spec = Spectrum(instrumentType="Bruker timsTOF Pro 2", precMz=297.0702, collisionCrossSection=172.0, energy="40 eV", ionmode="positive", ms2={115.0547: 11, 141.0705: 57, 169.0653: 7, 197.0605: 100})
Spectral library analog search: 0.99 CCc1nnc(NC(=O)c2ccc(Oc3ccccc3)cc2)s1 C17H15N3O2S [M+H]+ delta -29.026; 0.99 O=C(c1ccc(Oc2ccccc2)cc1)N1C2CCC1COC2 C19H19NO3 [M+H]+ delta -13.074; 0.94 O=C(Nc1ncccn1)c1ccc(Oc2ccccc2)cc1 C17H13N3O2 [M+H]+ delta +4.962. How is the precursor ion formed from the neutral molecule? [M+H]+. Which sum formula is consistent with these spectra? C16H12N2O2S. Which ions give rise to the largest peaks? 197.0605 C13H9O2+; 169.0653 C12H9O+; 141.0705 C11H9+. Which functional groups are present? amide, benzene ring, thiazole. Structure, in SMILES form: O=C(Nc1nccs1)c1ccc(Oc2ccccc2)cc1.
